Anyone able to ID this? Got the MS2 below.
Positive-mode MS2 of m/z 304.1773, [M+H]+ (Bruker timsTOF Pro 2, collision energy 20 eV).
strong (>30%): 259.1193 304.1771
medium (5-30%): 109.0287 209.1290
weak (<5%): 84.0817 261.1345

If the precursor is [M+H]+, then M = 304.1773 - 1.0073 = 303.1700 Da.
formula_candidates=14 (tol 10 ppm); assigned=C15H21N5O2; error=+1.6 ppm; rdbe=8
Assigned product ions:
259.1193 C13H15N4O2+, loss of dimethylamine or ethylamine (C2H7N)
209.1290 C11H17N2O2+, loss of C4H5N3
109.0287 C6H5O2+, loss of C9H17N5
Bond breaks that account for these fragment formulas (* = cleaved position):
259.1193 *CC1Cn2c(C)nnc2CN1C(=O)c1cocc1C
109.0287 *C(=O)c1cocc1C
Conclusion: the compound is Cc1cocc1C(=O)N1Cc2nnc(C)n2CC1CN(C)C, formula C15H21N5O2.
